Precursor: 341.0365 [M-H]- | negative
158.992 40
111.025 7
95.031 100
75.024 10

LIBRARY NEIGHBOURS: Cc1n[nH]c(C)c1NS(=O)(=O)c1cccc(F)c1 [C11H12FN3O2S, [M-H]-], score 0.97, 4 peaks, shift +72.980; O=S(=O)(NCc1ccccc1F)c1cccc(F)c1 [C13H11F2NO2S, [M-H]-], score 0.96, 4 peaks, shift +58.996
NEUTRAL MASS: 342.0434
CANDIDATE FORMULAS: C20H7FN2O3 (-0.9 ppm), C12H11FN4O5S (+1.0 ppm), C12H12ClFN6OS (-8.2 ppm), C17H11ClN2O4 (+8.9 ppm), C15H13ClF2N2OS (+9.5 ppm); 127 CHNOPSFCl formulas within 10 ppm
FORMULA: C12H11FN4O5S
GROUPS: carboxylic acid, amide, sulfonamide, benzene ring, pyrazole, aryl fluoride
SMILES: NC(=O)Cn1cc(NS(=O)(=O)c2cc(F)cc(C(=O)O)c2)cn1
INSTRUMENT: Bruker timsTOF Pro 2
COLLISION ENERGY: 60 eV
CCS: 164.2
